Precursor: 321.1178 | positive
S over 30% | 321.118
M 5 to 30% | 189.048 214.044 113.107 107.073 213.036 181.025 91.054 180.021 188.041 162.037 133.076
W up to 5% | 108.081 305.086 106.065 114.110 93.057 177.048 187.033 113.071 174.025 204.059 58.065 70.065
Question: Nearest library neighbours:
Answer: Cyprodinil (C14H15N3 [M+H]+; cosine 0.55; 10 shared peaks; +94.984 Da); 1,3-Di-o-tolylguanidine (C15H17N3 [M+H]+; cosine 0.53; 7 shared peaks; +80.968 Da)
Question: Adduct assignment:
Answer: [M+H]+
Question: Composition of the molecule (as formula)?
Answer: C18H16N4S
Question: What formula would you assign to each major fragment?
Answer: 214.044 C11H8N3S+; 213.036 C11H7N3S+; 107.073 C7H9N+
Question: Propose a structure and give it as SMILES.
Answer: c12ncnc(Nc3cccc(C)c3)c1sc1c(C)cc(C)nc12
Question: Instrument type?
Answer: Orbitrap ID-X
Question: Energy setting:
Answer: stepped or merged NCE 20/60
